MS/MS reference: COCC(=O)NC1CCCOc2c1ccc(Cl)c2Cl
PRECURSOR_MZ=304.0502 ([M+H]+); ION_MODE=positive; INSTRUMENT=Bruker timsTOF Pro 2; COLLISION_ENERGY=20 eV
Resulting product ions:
# Strong [>30%]
90.0555 215.0029
# Medium [5-30%]
179.0263 180.0334
CCS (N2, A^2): 164.1
